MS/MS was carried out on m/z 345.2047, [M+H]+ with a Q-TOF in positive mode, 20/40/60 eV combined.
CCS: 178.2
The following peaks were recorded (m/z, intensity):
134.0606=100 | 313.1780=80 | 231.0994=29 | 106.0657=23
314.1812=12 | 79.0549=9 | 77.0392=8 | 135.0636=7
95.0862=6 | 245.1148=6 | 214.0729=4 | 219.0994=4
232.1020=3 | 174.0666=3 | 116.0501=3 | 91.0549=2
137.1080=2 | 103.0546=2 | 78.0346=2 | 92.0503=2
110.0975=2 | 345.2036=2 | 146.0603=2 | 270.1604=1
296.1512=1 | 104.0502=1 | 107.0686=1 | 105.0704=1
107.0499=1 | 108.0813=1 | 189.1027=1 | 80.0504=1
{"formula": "C17H24N6O2", "rdbe": "9", "smiles": "COC1(C)CCCN(c2nnnn2Cc2cccc(C(N)=O)c2)CC1"}
